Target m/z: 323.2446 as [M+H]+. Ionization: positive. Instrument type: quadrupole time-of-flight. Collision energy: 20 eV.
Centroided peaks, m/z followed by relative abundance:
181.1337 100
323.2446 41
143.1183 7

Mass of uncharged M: 322.2369
From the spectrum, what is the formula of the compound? C17H30N4O2
Can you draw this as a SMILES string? C=C(C)CN1CCC(NC(=O)N2CCN3CCOCC3C2)CC1
